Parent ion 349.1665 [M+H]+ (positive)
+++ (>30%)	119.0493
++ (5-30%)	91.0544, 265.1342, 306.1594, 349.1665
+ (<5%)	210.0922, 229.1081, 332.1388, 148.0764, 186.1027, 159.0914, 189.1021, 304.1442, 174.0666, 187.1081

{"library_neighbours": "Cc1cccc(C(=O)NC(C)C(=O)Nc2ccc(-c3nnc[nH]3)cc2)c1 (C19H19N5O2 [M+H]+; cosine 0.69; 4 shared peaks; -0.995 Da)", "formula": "C20H20N4O2", "smiles": "NC(=O)c1cnn(-c2ccc(NC(=O)c3ccc(C)cc3)cc2)c1CC", "instrument": "Bruker timsTOF Pro 2", "collision_energy": "40 eV", "ccs": "196.7"}
